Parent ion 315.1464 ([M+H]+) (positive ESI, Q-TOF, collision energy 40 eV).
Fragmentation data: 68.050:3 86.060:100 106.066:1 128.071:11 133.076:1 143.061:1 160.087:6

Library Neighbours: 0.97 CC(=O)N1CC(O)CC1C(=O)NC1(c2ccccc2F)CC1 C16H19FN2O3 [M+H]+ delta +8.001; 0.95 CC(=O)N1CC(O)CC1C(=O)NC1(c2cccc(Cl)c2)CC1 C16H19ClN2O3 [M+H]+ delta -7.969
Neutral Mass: 314.1379
Formula: C16H18N4O3
Smiles: CC(=O)N1CC(O)CC1C(=O)Nc1cnn(-c2ccccc2)c1
